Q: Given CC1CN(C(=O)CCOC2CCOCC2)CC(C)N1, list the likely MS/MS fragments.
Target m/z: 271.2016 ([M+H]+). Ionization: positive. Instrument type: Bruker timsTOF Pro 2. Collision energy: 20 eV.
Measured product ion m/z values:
s (>30%):
169.136, 187.145, 199.145, 271.201
m (5-30%):
115.124, 130.087, 170.117
CCS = 168.1
